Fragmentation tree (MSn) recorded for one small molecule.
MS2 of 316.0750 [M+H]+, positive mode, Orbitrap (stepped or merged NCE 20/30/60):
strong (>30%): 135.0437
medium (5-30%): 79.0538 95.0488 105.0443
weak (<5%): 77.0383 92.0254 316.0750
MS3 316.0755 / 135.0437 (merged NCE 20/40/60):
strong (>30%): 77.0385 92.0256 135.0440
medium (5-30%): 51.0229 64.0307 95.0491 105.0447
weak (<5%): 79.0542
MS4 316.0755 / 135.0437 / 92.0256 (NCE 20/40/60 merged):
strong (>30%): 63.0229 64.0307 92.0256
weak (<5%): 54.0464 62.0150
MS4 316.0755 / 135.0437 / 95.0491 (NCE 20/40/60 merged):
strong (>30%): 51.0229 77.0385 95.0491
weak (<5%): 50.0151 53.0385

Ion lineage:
C15H14N3O3S+, minus C7H7N3OS gives C8H7O2+, minus C2H3O gives C6H4O+
C15H14N3O3S+, minus C7H7N3OS gives C8H7O2+, minus C2O gives C6H7O+
FORMULA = C15H13N3O3S
SMILES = COc1ccccc1C(=O)Nc1nnc(Cc2cccs2)o1
